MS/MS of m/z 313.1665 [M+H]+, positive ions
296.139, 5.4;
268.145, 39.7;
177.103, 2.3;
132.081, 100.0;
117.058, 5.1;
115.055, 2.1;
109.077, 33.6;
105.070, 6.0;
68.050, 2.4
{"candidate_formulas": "C17H20N4O2 (+1.9 ppm), C11H25ClN4O4 (+8.9 ppm), C12H18F2N8 (-9.7 ppm); 32 CHNOPSFCl formulas within 10 ppm", "formula": "C17H20N4O2", "groups": "amide, benzene ring, pyrazole", "smiles": "Cc1n[nH]c(C)c1CC(=O)N1CCc2ccccc2C1C(N)=O", "instrument": "Bruker timsTOF Pro 2", "collision_energy": "20/40/60 eV combined", "ccs": "179.2"}
